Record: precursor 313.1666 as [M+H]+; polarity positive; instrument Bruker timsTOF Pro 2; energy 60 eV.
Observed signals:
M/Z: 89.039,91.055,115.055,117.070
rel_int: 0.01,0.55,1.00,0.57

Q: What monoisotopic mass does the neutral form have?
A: 312.1586
Q: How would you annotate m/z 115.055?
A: C9H7+
Q: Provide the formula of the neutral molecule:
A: C17H20N4O2
Q: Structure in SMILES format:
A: Cn1cnnc1C1CN(C(=O)C2(c3ccccc3)CC2)CCO1
